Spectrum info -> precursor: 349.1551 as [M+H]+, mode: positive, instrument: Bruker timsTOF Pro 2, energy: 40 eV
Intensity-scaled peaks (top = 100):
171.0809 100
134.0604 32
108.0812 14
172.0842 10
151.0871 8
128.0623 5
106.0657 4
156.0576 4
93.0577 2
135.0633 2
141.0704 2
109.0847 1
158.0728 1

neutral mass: 348.1474
precursor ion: C21H21N2O3+
formula: C21H20N2O3
smiles: COc1ccc2cccc(CC(=O)Nc3ccc(C(N)=O)c(C)c3)c2c1
